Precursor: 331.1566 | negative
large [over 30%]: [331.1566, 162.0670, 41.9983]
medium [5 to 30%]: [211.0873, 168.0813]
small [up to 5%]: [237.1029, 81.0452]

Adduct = [M-H]-
Candidate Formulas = C20H20N4O (+0.5 ppm), C12H21F5N4O (+1.0 ppm), C17H21FN4O2 (-2.9 ppm), C10H26FN4O5P (+4.2 ppm); 21 CHNOPSFCl formulas within 5 ppm
Formula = C20H20N4O
Fragments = 211.0873 C13H11N2O-; 168.0813 C12H10N-; 162.0670 C8H8N3O-; 81.0452 C4H5N2-; 41.9983 CNO-
Smiles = O=C(NC1CCc2nc[nH]c2C1)c1cc(C2CC2)nc2ccccc12
Instrument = Orbitrap ID-X, MSn scans merged into one pseudo-MS2
Collision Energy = merged NCE 20/30/40/60
